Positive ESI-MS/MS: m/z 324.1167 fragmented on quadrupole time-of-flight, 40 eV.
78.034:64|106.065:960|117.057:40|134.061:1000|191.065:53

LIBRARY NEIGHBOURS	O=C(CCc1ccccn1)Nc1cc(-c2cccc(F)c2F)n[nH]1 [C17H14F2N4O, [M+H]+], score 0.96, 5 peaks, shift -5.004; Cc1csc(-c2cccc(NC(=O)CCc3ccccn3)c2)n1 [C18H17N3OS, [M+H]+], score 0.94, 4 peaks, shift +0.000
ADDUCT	[M+H]+
FORMULA	C18H17N3OS
SMILES	Cc1csc(-c2ccc(NC(=O)CCc3ccccn3)cc2)n1
NAME	N-[4-(4-methyl-1,3-thiazol-2-yl)phenyl]-3-(pyridin-2-yl)propanamide
